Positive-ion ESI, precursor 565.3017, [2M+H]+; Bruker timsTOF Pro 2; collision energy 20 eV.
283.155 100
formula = C16H18N4O
fragments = 283.155 C16H19N4O+
